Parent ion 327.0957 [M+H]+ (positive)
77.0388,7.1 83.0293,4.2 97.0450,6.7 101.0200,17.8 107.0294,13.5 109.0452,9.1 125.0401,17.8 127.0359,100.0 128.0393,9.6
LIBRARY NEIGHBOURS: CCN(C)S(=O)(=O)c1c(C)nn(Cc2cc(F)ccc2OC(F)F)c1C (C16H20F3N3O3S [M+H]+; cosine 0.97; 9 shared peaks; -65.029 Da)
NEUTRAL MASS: 326.0878
CANDIDATE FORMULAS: C15H13F3N2O3 (+1.8 ppm), C13H10N8O3 (+2.6 ppm), C14H18ClF3O3 (-3.8 ppm), C12H20ClFN2O3S (+5.2 ppm); 80 CHNOPSFCl formulas within 10 ppm
FORMULA: C15H13F3N2O3
GROUPS: benzene ring, pyrimidine, aryl fluoride
SMILES: c12ncn(Cc3cc(F)ccc3OC(F)F)c(=O)c1COCC2
INSTRUMENT: Bruker timsTOF Pro 2
COLLISION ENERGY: 60 eV
CCS: 168.1
